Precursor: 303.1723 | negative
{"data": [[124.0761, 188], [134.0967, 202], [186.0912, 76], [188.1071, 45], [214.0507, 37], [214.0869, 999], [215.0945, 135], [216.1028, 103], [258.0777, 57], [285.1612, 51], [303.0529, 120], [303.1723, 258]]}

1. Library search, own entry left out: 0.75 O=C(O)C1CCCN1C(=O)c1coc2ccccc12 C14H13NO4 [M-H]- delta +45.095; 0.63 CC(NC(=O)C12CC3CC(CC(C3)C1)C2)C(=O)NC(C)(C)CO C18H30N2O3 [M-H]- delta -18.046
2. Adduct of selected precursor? [M-H]-
3. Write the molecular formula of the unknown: C17H24N2O3
4. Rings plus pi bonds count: 7
5. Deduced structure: CCN1CCOC(CC(=O)Nc2ccc(C(C)C)cc2)C1=O
6. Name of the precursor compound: 2-(4-ethyl-3-oxo-2-morpholinyl)-N-(4-isopropylphenyl)acetamide
7. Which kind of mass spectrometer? Orbitrap ID-X
8. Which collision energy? stepped or merged NCE 20/30/60
